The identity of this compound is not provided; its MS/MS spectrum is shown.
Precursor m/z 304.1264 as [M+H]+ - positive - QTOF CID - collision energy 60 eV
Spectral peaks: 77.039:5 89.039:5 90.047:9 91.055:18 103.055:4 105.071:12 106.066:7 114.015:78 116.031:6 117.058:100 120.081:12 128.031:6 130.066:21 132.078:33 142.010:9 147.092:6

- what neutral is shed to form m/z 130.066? C7H8F2N2O
- State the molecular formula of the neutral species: C16H15F2N3O
- What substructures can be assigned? amide, tertiary amine, benzene ring, pyridine, aryl fluoride
- Identify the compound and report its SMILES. CN1CCN(C(=O)c2ncc(F)cc2F)c2ccccc2C1
- So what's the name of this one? 1-(3,5-difluoropyridine-2-carbonyl)-4-methyl-2,3,4,5-tetrahydro-1H-1,4-benzodiazepine
